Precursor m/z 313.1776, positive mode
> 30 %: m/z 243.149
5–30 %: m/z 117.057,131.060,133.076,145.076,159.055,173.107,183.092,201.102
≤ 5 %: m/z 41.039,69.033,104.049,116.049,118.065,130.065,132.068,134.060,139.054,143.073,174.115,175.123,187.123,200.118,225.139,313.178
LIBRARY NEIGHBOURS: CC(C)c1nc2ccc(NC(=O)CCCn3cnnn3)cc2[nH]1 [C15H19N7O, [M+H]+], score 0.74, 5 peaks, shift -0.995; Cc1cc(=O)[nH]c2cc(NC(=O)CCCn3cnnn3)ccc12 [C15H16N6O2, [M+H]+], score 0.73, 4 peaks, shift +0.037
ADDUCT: [M+H]+
FORMULA: C16H20N6O
GROUPS: amide, benzene ring, indole
SMILES: CC(C)n1ccc2c(NC(=O)CCCn3cnnn3)cccc21
INSTRUMENT: Orbitrap ID-X, MSn scans merged into one pseudo-MS2
COLLISION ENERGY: merged NCE 15/20/40/60
